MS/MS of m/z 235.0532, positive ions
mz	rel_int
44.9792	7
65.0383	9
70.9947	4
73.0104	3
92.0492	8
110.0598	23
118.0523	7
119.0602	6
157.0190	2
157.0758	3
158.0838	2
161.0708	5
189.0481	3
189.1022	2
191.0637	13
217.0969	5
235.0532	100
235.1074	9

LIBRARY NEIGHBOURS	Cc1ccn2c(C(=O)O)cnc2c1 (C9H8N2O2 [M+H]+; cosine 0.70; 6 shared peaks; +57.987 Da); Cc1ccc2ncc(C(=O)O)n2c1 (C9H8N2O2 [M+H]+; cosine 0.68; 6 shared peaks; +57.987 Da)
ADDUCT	[M+H]+
FORMULA	C11H10N2O2S
GROUPS	carboxylic acid, pyridine, thiazole
SMILES	c1(C)nc(Cc2ccccn2)sc1C(=O)O
NAME	4-methyl-2-(pyridin-2-ylmethyl)-1,3-thiazole-5-carboxylic acid
INSTRUMENT	Orbitrap ID-X
COLLISION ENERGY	NCE 20/45/60 merged
